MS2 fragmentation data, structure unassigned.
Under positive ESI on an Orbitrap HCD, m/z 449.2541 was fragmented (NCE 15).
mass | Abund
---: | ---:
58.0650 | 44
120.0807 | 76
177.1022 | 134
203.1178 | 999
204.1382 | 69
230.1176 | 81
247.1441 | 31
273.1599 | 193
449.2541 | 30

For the [M+H]+ case the neutral comes to 449.2541 - 1.0073 = 448.2468 Da.
With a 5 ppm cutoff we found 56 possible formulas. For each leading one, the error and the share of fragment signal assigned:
C21H33ClN8O +0.5 ppm, 100%
C20H33N8O2P +0.9 ppm, 100%
C26H32N4O3 -1.4 ppm, 100%
Candidate C26H32N4O3 preferred (-1.4 ppm, RDBE 13); candidates such as C21H33ClN8O achieve the same coverage only with more heteroatom kinds.
Annotated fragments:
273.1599 C16H21N2O2+, loss of C10H12N2O
230.1176 C14H16NO2+, loss of C12H17N3O
204.1382 C13H18NO+, loss of C13H15N3O2
203.1178 C12H15N2O+, loss of C14H18N2O2
177.1022 C10H13N2O+, loss of C16H20N2O2
120.0807 C8H10N+, loss of C18H23N3O3
58.0650 C3H8N+, loss of C23H25N3O3
Product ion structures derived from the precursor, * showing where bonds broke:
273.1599 *C(C)NC(=O)N1CC(c2ccccc2)C2COCCC21
230.1176 *C(=O)N1CC(c2ccccc2)C2COCCC21
204.1382 *N1CC(c2ccccc2)C2COCCC21
203.1178 *C(C)c1ccc(NC(=O)NC2CC2)cc1
Our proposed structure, CC(NC(=O)N1CC(c2ccccc2)C2COCCC21)c1ccc(NC(=O)NC2CC2)cc1, matches the formula C26H32N4O3.
Stereoisomers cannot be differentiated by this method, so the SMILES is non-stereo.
